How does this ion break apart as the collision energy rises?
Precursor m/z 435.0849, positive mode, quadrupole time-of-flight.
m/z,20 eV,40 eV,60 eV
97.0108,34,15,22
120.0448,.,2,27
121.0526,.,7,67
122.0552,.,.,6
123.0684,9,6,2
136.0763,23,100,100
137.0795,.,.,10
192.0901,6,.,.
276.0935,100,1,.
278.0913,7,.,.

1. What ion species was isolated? [M+H]+
2. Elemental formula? C20H19FN2O4S2
3. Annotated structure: COc1ccccc1N(CC(=O)NCc1cccs1)S(=O)(=O)c1ccc(F)cc1
